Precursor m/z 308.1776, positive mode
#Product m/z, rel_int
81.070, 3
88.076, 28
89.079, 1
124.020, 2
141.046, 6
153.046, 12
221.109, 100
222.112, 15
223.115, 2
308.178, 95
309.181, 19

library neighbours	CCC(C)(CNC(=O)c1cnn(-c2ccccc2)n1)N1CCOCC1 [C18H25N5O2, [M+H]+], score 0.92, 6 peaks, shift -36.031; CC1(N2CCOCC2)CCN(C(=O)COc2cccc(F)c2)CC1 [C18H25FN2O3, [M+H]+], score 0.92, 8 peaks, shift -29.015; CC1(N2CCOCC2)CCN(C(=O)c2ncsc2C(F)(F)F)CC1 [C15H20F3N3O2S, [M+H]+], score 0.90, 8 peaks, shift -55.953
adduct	[M+H]+
candidate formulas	C18H26ClNO (+0.1 ppm), C16H22FN3O2 (+2.3 ppm), C14H27FNO3P (-3.0 ppm), C11H20F3N7 (-9.5 ppm); 15 CHNOPSFCl formulas within 10 ppm
formula	C16H22FN3O2
smiles	O=C(NCC1(N2CCOCC2)CCCC1)c1ccncc1F
instrument	Bruker timsTOF Pro 2
collision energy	20 eV
ccs	169.6
